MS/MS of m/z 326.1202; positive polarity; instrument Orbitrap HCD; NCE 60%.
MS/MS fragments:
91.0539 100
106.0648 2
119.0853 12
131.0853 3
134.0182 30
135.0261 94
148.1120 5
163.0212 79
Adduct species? [M+H]+. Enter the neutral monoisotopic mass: 325.1136. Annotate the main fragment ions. 163.0212 C9H7OS+, 135.0261 C8H7S+, 134.0182 C8H6S+, 119.0853 C9H11+, 91.0539 C7H7+. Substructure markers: 91.0539 = benzyl/tropylium. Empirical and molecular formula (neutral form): C19H19NO2S. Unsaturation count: 11. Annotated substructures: amide; benzene ring; furan; thiophene. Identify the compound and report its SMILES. CCC(C(=O)NCc1cc(-c2ccoc2)cs1)c1ccccc1.
